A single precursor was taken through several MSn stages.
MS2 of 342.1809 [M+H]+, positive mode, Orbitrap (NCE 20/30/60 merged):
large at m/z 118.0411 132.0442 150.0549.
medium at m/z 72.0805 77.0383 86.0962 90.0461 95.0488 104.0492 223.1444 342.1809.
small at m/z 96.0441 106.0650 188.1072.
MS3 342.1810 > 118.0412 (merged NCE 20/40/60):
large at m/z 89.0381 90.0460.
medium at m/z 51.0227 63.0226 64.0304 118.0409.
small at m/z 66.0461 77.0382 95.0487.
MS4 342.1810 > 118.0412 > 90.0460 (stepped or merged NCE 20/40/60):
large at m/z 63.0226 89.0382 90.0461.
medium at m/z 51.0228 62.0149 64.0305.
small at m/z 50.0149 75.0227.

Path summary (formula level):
C19H24N3O3+ -(C11H18N3O2)-> C8H6O+ -(CO)-> C7H6+
1. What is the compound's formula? C19H23N3O3
2. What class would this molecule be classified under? N-phenylureas
3. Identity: Nexturastat A
4. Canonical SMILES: CCCCN(Cc1ccc(C(=O)NO)cc1)C(=O)Nc1ccccc1
